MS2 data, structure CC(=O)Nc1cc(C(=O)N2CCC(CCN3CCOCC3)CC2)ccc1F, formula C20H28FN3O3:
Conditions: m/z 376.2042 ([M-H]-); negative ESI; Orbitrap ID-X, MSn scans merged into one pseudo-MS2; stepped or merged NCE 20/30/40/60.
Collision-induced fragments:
{"peak_list": [[131.0372,0.12,"C8H5NO-"],[241.0974,0.08,"C14H13N2O2-"],[255.1127,0.11,"C15H15N2O2-"],[356.1962,1.00,"C20H26N3O3-"]]}
